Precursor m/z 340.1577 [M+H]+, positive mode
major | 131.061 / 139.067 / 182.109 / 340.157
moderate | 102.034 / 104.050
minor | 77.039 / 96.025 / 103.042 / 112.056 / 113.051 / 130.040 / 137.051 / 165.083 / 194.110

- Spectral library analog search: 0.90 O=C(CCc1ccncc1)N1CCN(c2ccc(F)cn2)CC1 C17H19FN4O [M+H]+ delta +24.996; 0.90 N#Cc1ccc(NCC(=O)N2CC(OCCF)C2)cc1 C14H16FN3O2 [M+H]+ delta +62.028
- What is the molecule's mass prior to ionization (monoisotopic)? 339.1495
- Elemental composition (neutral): C18H18FN5O
- Sum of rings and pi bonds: 12
- Resolved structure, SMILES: N#Cc1ccc(NCC(=O)N2CCN(c3ccc(F)cn3)CC2)cc1
- Instrument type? Bruker timsTOF Pro 2
- Which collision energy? stepped 20/40/60 eV
- Collision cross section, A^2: 172.1
